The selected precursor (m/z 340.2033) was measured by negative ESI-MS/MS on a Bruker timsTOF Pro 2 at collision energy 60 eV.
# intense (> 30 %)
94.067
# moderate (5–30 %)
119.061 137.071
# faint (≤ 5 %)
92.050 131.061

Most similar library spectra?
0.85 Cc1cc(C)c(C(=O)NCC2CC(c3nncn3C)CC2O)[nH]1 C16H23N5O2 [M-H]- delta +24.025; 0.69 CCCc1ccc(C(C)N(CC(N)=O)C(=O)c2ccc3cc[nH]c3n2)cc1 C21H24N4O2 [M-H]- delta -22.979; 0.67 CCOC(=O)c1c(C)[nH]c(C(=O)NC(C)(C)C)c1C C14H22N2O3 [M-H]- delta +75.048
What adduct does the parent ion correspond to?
[M-H]-
Give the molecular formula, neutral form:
C20H27N3O2
What's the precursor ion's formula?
C20H26N3O2-
Structure, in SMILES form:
Cc1cc(C)c(C(=O)NC2CN(Cc3ccccc3)CCC2CO)[nH]1
Which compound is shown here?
N-[1-benzyl-4-(hydroxymethyl)piperidin-3-yl]-3,5-dimethyl-1H-pyrrole-2-carboxamide
